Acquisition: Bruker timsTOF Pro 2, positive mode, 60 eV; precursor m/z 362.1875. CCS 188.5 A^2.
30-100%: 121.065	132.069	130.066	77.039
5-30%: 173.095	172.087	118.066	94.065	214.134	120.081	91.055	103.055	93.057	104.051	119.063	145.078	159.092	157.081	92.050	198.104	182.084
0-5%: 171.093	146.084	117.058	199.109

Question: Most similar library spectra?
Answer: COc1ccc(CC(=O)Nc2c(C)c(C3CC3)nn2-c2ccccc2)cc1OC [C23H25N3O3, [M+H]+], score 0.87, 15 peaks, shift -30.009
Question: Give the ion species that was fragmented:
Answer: [M+H]+
Question: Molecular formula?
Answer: C22H23N3O2
Question: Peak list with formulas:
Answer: 214.134 C13H16N3+; 172.087 C10H10N3+; 121.065 C8H9O+; 118.066 C8H8N+; 77.039 C6H5+
Question: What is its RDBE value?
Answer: 13
Question: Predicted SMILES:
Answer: COc1ccc(CC(=O)Nc2c(C)c(C3CC3)nn2-c2ccccc2)cc1
Question: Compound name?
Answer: N-(3-cyclopropyl-4-methyl-1-phenyl-1H-pyrazol-5-yl)-2-(4-methoxyphenyl)acetamide
